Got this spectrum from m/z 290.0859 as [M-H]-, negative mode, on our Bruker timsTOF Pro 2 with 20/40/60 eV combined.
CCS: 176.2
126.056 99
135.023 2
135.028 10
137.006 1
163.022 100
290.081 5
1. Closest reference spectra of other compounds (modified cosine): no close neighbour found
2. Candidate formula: C15H17NO3S
3. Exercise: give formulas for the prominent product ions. 163.022 C9H7OS-; 135.028 C8H7S-; 126.056 C6H8NO2-
4. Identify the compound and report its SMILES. Cc1ccc(-c2ccc(C(=O)NCC3(CO)CC3)s2)o1
